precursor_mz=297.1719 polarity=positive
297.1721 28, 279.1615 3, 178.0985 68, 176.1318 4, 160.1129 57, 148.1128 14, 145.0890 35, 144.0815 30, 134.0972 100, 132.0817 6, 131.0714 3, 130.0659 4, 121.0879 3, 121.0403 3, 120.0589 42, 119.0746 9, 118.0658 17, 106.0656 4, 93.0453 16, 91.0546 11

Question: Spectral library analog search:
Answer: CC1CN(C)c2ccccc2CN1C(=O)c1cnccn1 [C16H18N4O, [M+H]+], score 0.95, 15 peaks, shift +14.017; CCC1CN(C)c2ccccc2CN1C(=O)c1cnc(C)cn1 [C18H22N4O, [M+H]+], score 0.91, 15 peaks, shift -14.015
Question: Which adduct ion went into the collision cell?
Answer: [M+H]+
Question: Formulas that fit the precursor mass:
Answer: C17H20N4O (+3.1 ppm), C13H28O5S (-3.8 ppm), C16H24O5 (+7.6 ppm), C14H24N4OS (-8.3 ppm); 20 CHNOPSFCl formulas within 10 ppm
Question: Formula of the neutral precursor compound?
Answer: C17H20N4O
Question: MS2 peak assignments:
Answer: 178.0985 C9H12N3O+, 160.1129 C11H14N+, 148.1128 C10H14N+, 145.0890 C10H11N+, 144.0815 C10H10N+, 134.0972 C9H12N+, 118.0658 C8H8N+, 93.0453 C5H5N2+
Question: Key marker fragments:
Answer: 91.0546 = benzyl/tropylium
Question: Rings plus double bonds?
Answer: 10
Question: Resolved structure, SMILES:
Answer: Cc1cnc(C(=O)N2Cc3ccccc3N(C)CC2C)cn1
Question: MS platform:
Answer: Bruker timsTOF Pro 2
Question: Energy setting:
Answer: stepped 20/40/60 eV
Question: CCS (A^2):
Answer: 168.5
